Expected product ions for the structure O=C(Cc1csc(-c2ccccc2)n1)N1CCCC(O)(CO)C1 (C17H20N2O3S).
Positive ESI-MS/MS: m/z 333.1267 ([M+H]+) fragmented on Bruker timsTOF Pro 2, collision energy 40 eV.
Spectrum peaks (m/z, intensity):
strong (>30%): 96.081 [C6H10N+] 174.038 [C10H8NS+]
medium (5-30%): 84.081 [C5H10N+] 114.092 [C6H12NO+] 202.033 [C11H8NOS+]
weak (<5%): 104.050 [C7H6N+] 132.103 [C6H14NO2+]
Collision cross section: 179.3
